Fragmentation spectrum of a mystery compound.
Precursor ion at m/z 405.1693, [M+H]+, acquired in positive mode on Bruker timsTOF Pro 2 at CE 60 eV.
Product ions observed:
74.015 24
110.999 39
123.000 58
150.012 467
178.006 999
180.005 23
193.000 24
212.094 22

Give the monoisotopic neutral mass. 404.1615. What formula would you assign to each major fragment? 178.006 C9H5ClNO+; 150.012 C8H5ClN+; 110.999 C6H4Cl+. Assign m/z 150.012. C8H5ClN+. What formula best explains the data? C20H25ClN4O3. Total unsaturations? 10. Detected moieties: amide; urea; benzene ring; piperazine; aryl chloride. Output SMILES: Cc1onc(-c2ccccc2Cl)c1C(=O)N1CCN(C(=O)NC(C)(C)C)CC1.
